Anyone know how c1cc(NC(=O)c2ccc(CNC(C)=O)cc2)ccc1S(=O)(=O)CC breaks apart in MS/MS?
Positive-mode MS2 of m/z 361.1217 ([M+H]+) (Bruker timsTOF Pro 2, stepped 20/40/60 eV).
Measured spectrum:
89.0387 24 C7H5+
90.0466 75 C7H6+
118.0417 96 C8H6O+
208.0760 25 C14H10NO+
209.0838 42
302.0847 100 C16H16NO3S+
319.1114 70 C16H19N2O3S+
361.1212 35 C18H21N2O4S+
